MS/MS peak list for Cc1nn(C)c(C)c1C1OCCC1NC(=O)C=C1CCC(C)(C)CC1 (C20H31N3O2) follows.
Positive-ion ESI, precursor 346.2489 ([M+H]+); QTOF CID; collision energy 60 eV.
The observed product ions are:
FAINT [<5%]: 139.0871 [C7H11N2O+]
MODERATE [5-30%]: 77.0399 [C6H5+], 81.0346 [C5H5O+], 91.0551 [C7H7+], 93.0712 [C7H9+], 95.0863 [C7H11+], 105.0706 [C8H9+], 109.0767 [C6H9N2+], 109.1017 [C8H13+], 111.0924 [C6H11N2+], 123.0925 [C7H11N2+], 123.1175 [C9H15+], 137.1077 [C8H13N2+], 149.1076 [C9H13N2+], 161.1073 [C10H13N2+], 166.1346 [C9H16N3+]
INTENSE [>30%]: 79.0556 [C6H7+], 81.0710 [C6H9+], 107.0864 [C8H11+], 151.1125 [C10H15O+]
